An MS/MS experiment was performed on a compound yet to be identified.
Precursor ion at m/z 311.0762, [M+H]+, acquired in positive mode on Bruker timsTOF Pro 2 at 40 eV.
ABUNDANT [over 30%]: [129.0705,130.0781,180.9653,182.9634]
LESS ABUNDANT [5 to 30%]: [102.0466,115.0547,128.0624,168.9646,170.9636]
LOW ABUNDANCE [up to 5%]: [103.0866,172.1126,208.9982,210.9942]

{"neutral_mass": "310.0681", "precursor_ion": "C14H20BrN2O+", "fragments": "180.9653 C8H6Br+; 168.9646 C7H6Br+; 130.0781 C10H10+; 129.0705 C10H9+; 115.0547 C9H7+", "formula": "C14H19BrN2O", "rdbe": "6", "groups": "amide; tertiary amine; benzene ring; aryl bromide", "smiles": "c1cc(C2(CN(C)CC(=O)NC)CC2)ccc1Br"}
